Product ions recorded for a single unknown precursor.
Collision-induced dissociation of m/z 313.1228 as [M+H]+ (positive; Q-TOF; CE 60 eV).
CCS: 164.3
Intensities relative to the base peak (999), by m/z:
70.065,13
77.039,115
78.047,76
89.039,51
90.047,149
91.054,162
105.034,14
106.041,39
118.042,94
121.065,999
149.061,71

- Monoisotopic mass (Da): 312.1144
- Give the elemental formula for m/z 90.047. C7H6+
- Molecular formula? C14H20N2O4S
- Ring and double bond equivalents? 6
- Identify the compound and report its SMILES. COC(=O)c1ccc(CN(C)S(=O)(=O)N2CCCC2)cc1
- Molecule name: methyl 4-{[methyl(pyrrolidine-1-sulfonyl)amino]methyl}benzoate
